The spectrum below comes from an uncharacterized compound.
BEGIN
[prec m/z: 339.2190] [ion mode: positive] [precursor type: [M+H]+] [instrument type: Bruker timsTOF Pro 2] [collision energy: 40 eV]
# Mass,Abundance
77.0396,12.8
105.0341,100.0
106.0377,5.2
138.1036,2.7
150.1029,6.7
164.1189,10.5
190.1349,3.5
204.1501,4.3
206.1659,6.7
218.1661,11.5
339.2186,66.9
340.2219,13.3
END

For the [M+H]+ case the neutral comes to 339.2190 - 1.0073 = 338.2117 Da.
Accurate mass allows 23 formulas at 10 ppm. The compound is C20H26N4O (+3.1 ppm, 10 rings plus double bonds).
Consistent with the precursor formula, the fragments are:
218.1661 C13H20N3+, loss of C7H7NO
206.1659 C12H20N3+, loss of C8H7NO
204.1501 C12H18N3+, loss of C8H9NO
190.1349 C11H16N3+, loss of C9H11NO
164.1189 C9H14N3+, loss of C11H13NO
150.1029 C8H12N3+, loss of C12H15NO
105.0341 C7H5O+, loss of C13H22N4; benzoyl
77.0396 C6H5+, loss of C14H22N4O; phenyl
Identity: N-({1-[2-(propan-2-yl)pyrimidin-4-yl]piperidin-3-yl}methyl)benzamide, C20H26N4O, structure CC(C)c1nccc(N2CCCC(CNC(=O)c3ccccc3)C2)n1.
